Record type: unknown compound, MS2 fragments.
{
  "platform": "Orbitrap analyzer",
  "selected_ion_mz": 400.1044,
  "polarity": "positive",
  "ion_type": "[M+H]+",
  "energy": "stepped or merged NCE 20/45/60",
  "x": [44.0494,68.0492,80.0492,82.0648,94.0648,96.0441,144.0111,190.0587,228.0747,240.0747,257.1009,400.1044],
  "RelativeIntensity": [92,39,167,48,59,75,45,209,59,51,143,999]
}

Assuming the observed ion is [M+H]+, M is 400.1044 - 1.0073 = 399.0971 Da.
Mass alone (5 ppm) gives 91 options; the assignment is C16H16F3N5O2S, error -1.4 ppm, RDBE 10.
Assign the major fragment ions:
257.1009 C11H12F3N4+, loss of C5H5NO2S
240.0747 C11H9F3N3+, loss of C5H8N2O2S
228.0747 C10H9F3N3+, loss of C6H8N2O2S
190.0587 C7H7F3N3+, loss of C9H10N2O2S
94.0648 C6H8N+, loss of C10H9F3N4O2S
80.0492 C5H6N+, loss of C11H11F3N4O2S
44.0494 C2H6N+, loss of C14H11F3N4O2S
Structural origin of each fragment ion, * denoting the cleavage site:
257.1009 *N1CC2CN(c3nccc(C(F)(F)F)n3)CC2C1
240.0747 *CC1CN(c2nccc(C(F)(F)F)n2)CC1C*
190.0587 *CN(C*)c1nccc(C(F)(F)F)n1
80.0492 *c1cccnc1
This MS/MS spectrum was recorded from O=S(=O)(c1cccnc1)N1CC2CN(c3nccc(C(F)(F)F)n3)CC2C1, which has the formula C16H16F3N5O2S.
